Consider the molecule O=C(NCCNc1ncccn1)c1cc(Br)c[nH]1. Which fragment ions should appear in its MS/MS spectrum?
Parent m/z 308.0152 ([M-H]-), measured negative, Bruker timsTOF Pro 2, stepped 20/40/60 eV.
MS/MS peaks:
78.919 24 Br-
94.041 41 C4H4N3-
143.946 33 C4H3BrN-
168.940 5 C5H2BrN2-
212.967 27 C7H6BrN2O-
308.016 100 C11H11BrN5O-
Collision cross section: 166.3
